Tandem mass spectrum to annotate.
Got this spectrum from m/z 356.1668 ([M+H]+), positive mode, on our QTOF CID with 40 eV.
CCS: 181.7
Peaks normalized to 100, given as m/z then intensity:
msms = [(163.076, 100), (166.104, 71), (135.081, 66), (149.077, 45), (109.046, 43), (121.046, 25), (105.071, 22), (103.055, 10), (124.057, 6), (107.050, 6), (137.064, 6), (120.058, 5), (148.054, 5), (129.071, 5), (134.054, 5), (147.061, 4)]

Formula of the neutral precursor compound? C21H22FNO3. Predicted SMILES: N(CC1(c2ccc(F)cc2)CC1)C(=O)C1COc2ccc(OC)cc2C1.
